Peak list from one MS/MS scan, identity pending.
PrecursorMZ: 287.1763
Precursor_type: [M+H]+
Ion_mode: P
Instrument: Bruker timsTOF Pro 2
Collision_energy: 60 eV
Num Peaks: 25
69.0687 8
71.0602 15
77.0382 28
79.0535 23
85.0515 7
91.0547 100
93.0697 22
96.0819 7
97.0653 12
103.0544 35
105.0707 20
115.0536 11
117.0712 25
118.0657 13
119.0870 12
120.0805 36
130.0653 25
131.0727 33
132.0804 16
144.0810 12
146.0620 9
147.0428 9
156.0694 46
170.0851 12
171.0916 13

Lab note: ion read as [M+H]+, so M = 287.1763 - 1.0073 = 286.1690 Da.
We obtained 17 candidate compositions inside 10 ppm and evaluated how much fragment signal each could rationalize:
C17H22N2O2 +3.1 ppm, 98%
C10H19FN8O +8.5 ppm, 90%
C12H20F2N6 -9.5 ppm, 84%
Fragments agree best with C17H22N2O2, which has 8 rings plus double bonds and a +3.1 ppm error.
Main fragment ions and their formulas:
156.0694 C10H8N2+, loss of C7H15O2
131.0727 C9H9N+, loss of C8H14NO2
130.0653 C9H8N+, loss of C8H15NO2
120.0805 C8H10N+, loss of C9H13NO2
117.0712 C9H9+, loss of C8H14N2O2
103.0544 C8H7+, loss of C9H16N2O2
91.0547 C7H7+, loss of C10H16N2O2; benzyl/tropylium
79.0535 C6H7+, loss of C11H16N2O2
77.0382 C6H5+, loss of C11H18N2O2; phenyl
Q: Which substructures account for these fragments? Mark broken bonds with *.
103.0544 *C(*)c1cccc(C)c1
91.0547 *c1cccc(C)c1
79.0535 *c1cccc(*)c1
77.0382 *c1cccc(*)c1
Thus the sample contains 4-[2-(1-methylcyclopropyl)acetyl]-3-(3-methylphenyl)piperazin-2-one (C17H22N2O2), drawn as Cc1cccc(C2C(=O)NCCN2C(=O)CC2(C)CC2)c1.
